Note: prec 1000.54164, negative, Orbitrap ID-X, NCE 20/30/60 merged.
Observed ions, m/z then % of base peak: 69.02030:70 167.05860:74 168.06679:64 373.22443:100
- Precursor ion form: [M+Cl]-
- Give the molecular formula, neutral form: C52H79N5O12
- Identify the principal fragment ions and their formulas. 69.02030 CHN4-
- Assigned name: 42-(2-Tetrazolyl)rapamycin
- What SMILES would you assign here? COC1CC2CCC(C)C(O)(O2)C(=O)C(=O)N2CCCCC2C(=O)OC(C(C)CC2CCC(n3ncnn3)C(OC)C2)CC(=O)C(C)C=C(C)C(O)C(OC)C(=O)C(C)CC(C)C=CC=CC=C1C
